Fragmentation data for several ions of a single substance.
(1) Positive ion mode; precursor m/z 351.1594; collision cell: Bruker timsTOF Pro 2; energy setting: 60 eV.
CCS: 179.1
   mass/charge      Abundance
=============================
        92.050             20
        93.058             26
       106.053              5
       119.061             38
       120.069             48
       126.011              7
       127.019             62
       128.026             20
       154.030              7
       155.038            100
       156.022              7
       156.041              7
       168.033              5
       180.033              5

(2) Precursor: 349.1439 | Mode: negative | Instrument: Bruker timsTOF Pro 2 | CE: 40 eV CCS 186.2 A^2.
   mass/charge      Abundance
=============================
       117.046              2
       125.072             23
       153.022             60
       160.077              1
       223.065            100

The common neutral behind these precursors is 350.1521 from 351.1594 as [M+H]+; 350.1512 from 349.1439 as [M-H]-.
Formula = C17H23ClN4O2
Fragments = from the [M+H]+ precursor, 156.022 C7H7ClNO+; 155.038 C7H8ClN2+; 120.069 C7H8N2+; 119.061 C7H7N2+; 92.050 C6H6N+
Smiles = c1cc(NC(=O)CCC)cc(NCc2noc(C(C)(C)C)n2)c1Cl
Name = N-(3-{[(5-tert-butyl-1,2,4-oxadiazol-3-yl)methyl]amino}-4-chlorophenyl)butanamide
